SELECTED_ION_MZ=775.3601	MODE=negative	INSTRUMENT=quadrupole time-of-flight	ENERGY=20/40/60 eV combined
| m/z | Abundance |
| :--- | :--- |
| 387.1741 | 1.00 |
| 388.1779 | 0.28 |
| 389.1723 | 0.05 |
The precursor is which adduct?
[2M-H]-
What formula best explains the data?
C21H28N2O3S
Tentative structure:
Cc1c(NC(=O)CCC)cccc1NS(=O)(=O)c1ccc(CC(C)C)cc1
Best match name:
N-{2-methyl-3-[4-(2-methylpropyl)benzenesulfonamido]phenyl}butanamide
